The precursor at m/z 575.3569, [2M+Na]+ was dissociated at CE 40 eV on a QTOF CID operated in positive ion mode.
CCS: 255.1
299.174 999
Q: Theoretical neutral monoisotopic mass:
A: 276.1838
Q: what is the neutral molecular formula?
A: C16H24N2O2
Q: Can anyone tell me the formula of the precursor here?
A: C32H48N4NaO4+
Q: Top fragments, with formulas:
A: 299.174 C16H24N2NaO2+
